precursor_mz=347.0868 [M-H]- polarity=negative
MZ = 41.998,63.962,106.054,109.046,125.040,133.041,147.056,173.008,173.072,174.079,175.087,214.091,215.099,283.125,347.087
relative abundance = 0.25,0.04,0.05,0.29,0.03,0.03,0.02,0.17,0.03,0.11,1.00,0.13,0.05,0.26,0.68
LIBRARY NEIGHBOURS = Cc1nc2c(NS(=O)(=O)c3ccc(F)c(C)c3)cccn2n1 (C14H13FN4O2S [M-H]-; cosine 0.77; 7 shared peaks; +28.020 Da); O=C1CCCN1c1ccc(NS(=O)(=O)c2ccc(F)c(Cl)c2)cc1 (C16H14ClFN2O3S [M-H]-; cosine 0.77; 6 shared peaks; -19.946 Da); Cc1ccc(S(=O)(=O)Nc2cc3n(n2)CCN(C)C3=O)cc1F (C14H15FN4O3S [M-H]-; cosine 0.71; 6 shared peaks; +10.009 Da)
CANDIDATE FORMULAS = C28H12 (+0.5 ppm), C17H17FN2O3S (-0.9 ppm), C10H21ClN2O9 (+1.5 ppm), C12H12F4N6O2 (-4.9 ppm); 55 CHNOPSFCl formulas within 5 ppm
FORMULA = C17H17FN2O3S
PRECURSOR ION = C17H16FN2O3S-
FRAGMENTS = 175.087 C10H11N2O-, 174.079 C10H10N2O-, 173.008 C7H6FO2S-, 109.046 C7H6F-, 41.998 CNO-
SMILES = Cc1cc(S(=O)(=O)Nc2ccc(N3CCCC3=O)cc2)ccc1F
INSTRUMENT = Orbitrap ID-X, MSn scans merged into one pseudo-MS2
COLLISION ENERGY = merged NCE 20/40/60
